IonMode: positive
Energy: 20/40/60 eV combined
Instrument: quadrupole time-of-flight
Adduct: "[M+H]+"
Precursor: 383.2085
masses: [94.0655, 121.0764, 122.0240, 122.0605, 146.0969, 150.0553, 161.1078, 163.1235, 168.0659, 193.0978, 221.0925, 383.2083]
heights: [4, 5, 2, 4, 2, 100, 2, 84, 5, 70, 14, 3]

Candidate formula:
C21H26N4O3
Translate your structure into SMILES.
CC(NC(=O)c1coc(C2CCC2)n1)C(=O)Nc1cccc(N2CCCC2)c1
